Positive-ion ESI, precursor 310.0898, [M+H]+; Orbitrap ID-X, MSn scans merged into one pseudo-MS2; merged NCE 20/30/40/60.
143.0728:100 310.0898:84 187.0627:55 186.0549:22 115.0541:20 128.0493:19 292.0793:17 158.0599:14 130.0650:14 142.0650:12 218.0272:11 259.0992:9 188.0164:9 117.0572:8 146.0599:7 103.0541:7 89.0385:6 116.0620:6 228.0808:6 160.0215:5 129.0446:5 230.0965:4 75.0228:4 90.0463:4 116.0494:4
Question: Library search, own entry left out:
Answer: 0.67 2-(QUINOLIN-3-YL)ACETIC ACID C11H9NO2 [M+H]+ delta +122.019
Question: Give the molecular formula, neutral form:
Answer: C18H15NO2S
Question: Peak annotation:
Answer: 187.0627 C11H9NO2+; 186.0549 C11H8NO2+; 143.0728 C10H9N+
Question: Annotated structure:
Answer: Cc1ccc(SCc2nc3ccccc3cc2C(=O)O)cc1
